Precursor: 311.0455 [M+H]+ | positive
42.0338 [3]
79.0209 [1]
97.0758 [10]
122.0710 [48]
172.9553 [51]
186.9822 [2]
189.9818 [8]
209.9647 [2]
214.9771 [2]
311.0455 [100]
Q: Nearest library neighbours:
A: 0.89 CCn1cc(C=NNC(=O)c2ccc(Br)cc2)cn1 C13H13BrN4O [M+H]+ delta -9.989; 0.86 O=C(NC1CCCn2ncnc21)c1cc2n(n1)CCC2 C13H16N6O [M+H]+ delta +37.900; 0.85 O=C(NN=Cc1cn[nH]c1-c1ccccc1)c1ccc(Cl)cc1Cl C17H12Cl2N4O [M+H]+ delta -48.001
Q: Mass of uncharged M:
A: 310.0388
Q: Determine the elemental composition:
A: C13H12Cl2N4O
Q: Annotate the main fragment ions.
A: 172.9553 C7H3Cl2O+; 122.0710 C6H8N3+; 97.0758 C5H9N2+
Q: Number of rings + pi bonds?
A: 9
Q: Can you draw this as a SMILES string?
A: Cc1nn(C)cc1C=NNC(=O)c1cc(Cl)ccc1Cl
Q: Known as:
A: 2,5-dichloro-N'-[(1,3-dimethyl-1H-pyrazol-4-yl)methylene]benzohydrazide
Q: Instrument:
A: Orbitrap ID-X
Q: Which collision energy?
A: 20% (normalized)
